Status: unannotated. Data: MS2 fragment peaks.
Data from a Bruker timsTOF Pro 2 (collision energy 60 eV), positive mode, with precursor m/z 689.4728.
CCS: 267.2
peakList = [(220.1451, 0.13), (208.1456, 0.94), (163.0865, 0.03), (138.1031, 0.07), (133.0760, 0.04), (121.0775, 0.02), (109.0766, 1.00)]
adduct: [2M+H]+
neutral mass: 344.2325
precursor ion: C36H57N12O2+
fragments: 220.1451 C12H18N3O+; 208.1456 C11H18N3O+; 109.0766 C6H9N2+
formula: C18H28N6O
rdbe: 8
groups: lactam, secondary amine, pyrazole
smiles: CCN1C(=O)CCC(CNCc2c(C)n[nH]c2C)C1c1cnn(C)c1
